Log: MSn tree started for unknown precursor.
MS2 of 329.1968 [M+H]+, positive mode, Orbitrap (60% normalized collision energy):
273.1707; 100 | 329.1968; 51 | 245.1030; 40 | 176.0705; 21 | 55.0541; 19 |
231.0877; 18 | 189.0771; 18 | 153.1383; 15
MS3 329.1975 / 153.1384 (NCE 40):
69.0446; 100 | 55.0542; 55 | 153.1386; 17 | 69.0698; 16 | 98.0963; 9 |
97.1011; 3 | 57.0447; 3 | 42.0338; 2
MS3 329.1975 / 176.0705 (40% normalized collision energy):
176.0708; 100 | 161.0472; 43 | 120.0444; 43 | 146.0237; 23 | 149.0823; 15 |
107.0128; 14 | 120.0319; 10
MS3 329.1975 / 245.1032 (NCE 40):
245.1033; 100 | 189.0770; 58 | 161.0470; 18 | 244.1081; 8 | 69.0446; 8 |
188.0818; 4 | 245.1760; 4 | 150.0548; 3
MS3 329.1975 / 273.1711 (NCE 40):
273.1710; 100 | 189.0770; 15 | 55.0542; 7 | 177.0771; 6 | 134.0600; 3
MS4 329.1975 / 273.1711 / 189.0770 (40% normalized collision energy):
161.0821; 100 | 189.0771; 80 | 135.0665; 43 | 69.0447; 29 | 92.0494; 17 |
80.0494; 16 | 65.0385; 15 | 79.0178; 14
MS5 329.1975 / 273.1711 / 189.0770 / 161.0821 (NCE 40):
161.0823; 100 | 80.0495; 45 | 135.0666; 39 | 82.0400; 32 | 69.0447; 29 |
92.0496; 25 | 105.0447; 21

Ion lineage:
C18H25N4O2+, minus C6H12 gives C12H13N4O2+
C18H25N4O2+, minus C3H4O gives C15H21N4O+, minus C6H12 gives C9H9N4O+, minus CO gives C8H9N4+
Formula	C18H24N4O2
Smiles	CC1CCN(c2nnc(-c3ccc4c(c3)OCCO4)n2C)CC1C
